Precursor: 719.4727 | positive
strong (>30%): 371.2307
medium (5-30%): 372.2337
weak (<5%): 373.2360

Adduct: [2M+Na]+
Formula: C20H32N2O3
Fragments: 371.2307 C20H32N2NaO3+
Instrument: Bruker timsTOF Pro 2
Collision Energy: 20/40/60 eV combined
Ccs: 264.2
